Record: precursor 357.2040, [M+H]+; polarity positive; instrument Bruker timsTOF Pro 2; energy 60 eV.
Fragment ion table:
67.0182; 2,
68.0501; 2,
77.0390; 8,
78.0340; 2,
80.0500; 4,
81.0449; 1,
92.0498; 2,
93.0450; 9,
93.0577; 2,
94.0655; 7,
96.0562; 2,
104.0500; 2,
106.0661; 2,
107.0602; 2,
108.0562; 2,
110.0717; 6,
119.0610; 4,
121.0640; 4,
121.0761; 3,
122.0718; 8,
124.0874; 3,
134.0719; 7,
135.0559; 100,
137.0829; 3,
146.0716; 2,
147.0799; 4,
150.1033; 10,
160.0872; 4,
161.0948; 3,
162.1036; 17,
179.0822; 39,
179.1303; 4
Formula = C18H24N6O2
Smiles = CC1Cc2c(C(=O)NCc3nnc(C4CC4)n3C3CC3)n[nH]c2C(C)O1
